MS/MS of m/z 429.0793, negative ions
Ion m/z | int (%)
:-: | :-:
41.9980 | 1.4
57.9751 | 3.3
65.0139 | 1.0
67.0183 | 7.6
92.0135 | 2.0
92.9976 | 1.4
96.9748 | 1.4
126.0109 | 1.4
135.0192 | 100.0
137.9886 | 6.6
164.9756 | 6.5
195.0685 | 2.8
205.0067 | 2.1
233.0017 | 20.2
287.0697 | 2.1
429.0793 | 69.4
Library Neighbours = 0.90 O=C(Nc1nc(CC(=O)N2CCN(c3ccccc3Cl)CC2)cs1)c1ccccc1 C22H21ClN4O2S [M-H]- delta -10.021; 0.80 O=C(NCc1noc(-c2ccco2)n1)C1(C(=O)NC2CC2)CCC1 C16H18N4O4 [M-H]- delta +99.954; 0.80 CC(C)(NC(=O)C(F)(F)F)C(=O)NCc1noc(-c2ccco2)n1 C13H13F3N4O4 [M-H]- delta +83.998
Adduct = [M-H]-
Candidate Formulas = C20H19ClN4O3S (-0.1 ppm), C15H20Cl2N8OS (+1.8 ppm), C15H28Cl2F3O2PS (-2.6 ppm), C20H21F3O3S2 (-4.3 ppm), C17H18Cl2F2N6O (-5.0 ppm); 160 CHNOPSFCl formulas within 5 ppm
Formula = C20H19ClN4O3S
Smiles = n1c(CC(=O)N2CCN(c3cccc(Cl)c3)CC2)csc1NC(=O)c1ccco1
Instrument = Orbitrap ID-X
Collision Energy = merged NCE 20/60
